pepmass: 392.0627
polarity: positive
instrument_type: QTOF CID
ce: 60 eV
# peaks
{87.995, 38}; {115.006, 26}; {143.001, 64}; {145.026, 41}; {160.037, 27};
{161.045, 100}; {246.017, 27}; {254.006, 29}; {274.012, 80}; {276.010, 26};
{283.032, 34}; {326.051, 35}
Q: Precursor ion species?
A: [M+H]+
Q: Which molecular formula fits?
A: C15H13ClF3N3O4
Q: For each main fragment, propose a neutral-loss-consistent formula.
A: 145.026 C7H4F3+; 143.001 C5H4ClN2O+
Q: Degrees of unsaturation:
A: 9
Q: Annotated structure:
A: CC(O)(CNc1cnn(-c2cccc(C(F)(F)F)c2)c(=O)c1Cl)C(=O)O
